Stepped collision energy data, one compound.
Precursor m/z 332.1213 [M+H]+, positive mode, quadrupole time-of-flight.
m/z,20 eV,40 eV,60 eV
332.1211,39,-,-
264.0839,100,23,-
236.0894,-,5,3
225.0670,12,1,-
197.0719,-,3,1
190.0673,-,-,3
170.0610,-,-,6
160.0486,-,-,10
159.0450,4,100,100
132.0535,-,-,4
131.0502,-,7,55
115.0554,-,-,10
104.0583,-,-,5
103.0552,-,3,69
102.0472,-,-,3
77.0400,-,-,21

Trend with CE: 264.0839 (C14H12F2NO2+) dominant early, 159.0450 (C10H7O2+) dominant late.
Dominant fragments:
264.0839 C14H12F2NO2+; 225.0670 C13H9N2O2+; 159.0450 C10H7O2+
Neutral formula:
C17H15F2N3O2
Give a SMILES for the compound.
O=C(c1oc2ccccc2c1Cn1cccn1)N1CC(F)C(F)C1
